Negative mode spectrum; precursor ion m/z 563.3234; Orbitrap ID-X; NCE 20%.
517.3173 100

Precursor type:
[M+HCOO]-
What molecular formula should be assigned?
C30H46O7
Main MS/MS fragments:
517.3173 C30H45O7-
What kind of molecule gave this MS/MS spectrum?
Lipids and lipid-like molecules / Prenol lipids
Biosynthetic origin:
Terpenoids > Triterpenoids > Lanostane, Tirucallane and Euphane triterpenoids
What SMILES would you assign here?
CC(CC(=O)CC(C)C1CC(O)C2(C)C3=C(C(=O)CC12C)C1(C)CCC(O)C(C)(C)C1CC3O)C(=O)O
Record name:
Ganoderic Acid C2
Which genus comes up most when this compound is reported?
Ganoderma
